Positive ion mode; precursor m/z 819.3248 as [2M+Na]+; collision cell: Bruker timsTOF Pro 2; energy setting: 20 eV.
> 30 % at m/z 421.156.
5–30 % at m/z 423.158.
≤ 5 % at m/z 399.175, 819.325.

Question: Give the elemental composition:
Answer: C22H26N2O3S
